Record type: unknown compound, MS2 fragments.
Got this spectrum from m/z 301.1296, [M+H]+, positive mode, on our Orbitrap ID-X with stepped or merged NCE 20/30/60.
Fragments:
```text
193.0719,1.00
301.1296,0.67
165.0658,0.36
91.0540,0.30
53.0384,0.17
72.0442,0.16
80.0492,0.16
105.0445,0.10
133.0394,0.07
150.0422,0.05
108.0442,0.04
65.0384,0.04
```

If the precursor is [M+H]+, then M = 301.1296 - 1.0073 = 300.1223 Da.
Of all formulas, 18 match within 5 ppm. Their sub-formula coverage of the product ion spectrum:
C15H16N4O3 +0.3 ppm, 100%
C10H17ClN8O +3.1 ppm, 98%
C12H17FN4O4 -3.5 ppm, 100%
C9H17N8O2P +3.7 ppm, 100%
Tie-break: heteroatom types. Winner C15H16N4O3 (+0.3 ppm, RDBE 10); runner-up C12H17FN4O4 needs more element kinds.
Main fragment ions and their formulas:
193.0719 C8H9N4O2+, loss of C7H8O
91.0540 C7H7+, loss of C8H10N4O3; benzyl/tropylium
Cleavage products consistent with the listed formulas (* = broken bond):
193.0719 *Cc1[nH]nc2nc(OC)nc(OC)c12
91.0540 *Cc1ccccc1
Identity: 3-((Benzyloxy)methyl)-4,6-dimethoxy-1H-pyrazolo[3,4-d]pyrimidine, C15H16N4O3, structure COc1nc(OC)c2c(COCc3ccccc3)[nH]nc2n1.
